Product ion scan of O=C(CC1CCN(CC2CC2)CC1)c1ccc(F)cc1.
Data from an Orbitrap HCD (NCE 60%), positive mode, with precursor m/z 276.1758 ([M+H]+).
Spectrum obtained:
# +++ [over 30%]
55.054 [C4H7+], 82.065 [C5H8N+], 123.024 [C7H4FO+]
# ++ [5 to 30%]
44.049 [C2H6N+], 136.112 [C9H14N+], 53.038 [C4H5+]
# + [up to 5%]
96.081 [C6H10N+], 134.096 [C9H12N+]
